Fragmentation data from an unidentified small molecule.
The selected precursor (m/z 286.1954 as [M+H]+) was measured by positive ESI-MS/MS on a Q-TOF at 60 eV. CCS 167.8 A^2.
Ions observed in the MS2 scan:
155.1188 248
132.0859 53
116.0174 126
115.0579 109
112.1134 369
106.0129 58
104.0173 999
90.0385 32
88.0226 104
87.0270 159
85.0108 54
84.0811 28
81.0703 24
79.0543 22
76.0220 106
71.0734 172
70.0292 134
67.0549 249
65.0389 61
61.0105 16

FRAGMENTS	155.1188 C8H15N2O+; 116.0174 C4H6NOS+; 112.1134 C7H14N+; 104.0173 C3H6NOS+; 87.0270 C4H7S+; 71.0734 C4H9N+; 70.0292 C3H4NO+; 67.0549 C5H7+
FORMULA	C14H27N3OS
RDBE	3
GROUPS	tertiary amine, urea, thioether
SMILES	CC1CCSCCN1C(=O)NC1CCC(N(C)C)C1
